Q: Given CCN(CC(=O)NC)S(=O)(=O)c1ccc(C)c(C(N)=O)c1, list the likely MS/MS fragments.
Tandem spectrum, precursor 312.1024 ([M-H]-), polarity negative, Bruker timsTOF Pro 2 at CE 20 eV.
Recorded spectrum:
**intense, >30%** 198.0230 [C8H8NO3S-]
**moderate, 5-30%** 312.1023 [C13H18N3O4S-]	284.0690 [C11H14N3O4S-]	248.1423
**faint, <5%** 241.0668 [C10H13N2O3S-]	241.0627	284.0788
